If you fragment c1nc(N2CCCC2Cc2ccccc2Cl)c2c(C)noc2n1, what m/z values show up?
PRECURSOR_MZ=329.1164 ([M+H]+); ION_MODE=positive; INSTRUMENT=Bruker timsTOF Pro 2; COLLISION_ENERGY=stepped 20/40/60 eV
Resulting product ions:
MZ,INTENSITY,annotation
107.025,8,
115.055,8,C9H7+
116.062,8,C9H8+
125.016,40,C7H6Cl+
129.070,3,C10H9+
136.051,3,C6H6N3O+
148.051,4,C7H6N3O+
151.031,5,C9H8Cl+
151.062,5,C6H7N4O+
163.062,16,C7H7N4O+
172.051,3,C9H6N3O+
175.066,3,
176.073,4,
189.077,19,C9H9N4O+
203.093,9,C10H11N4O+
204.100,7,C10H12N4O+
248.082,3,C15H10N3O+
262.098,6,C16H12N3O+
298.075,42,C16H13ClN3O+
329.117,100,C17H18ClN4O+
Ion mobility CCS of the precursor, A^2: 168.9
